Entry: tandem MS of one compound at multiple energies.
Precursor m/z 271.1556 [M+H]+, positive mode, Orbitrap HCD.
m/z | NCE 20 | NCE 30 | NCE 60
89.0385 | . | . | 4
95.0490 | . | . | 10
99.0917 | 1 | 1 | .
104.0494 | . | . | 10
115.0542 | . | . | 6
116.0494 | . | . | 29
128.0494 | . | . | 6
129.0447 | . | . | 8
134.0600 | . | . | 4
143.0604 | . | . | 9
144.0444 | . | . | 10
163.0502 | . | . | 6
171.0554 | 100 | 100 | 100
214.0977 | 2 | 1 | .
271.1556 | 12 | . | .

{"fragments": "171.0554 C10H7N2O+, 95.0490 C6H7O+", "formula": "C15H18N4O", "smiles": "C1(C)CN(C(=O)c2cnn(-c3ccccc3)c2)CCN1"}
